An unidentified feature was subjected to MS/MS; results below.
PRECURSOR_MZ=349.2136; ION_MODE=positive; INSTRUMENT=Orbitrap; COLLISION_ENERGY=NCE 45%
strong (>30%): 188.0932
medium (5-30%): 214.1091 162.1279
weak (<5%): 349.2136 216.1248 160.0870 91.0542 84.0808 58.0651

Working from [M+H]+: M = 349.2136 - 1.0073 = 348.2063 Da.
Got 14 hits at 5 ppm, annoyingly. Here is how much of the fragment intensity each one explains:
C20H24N6 +0.2 ppm, 100%
C16H29FN2O5 +0.8 ppm, 14%
C17H33FN2S2 -1.7 ppm, 14%
C17H25FN6O -3.1 ppm, 100%
Parsimony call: C20H24N6 (+0.2 ppm, RDBE 12) beats C17H25FN6O, which covers the fragments equally but needs more heteroatom kinds.
Top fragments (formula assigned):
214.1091 C11H12N5+, loss of C9H13N
188.0932 C9H10N5+, loss of C11H15N
162.1279 C11H16N+, loss of C9H9N5
The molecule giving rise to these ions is c1ccc(CCCN2CCN(c3cc(-n4cccn4)ncn3)CC2)cc1 (C20H24N6).
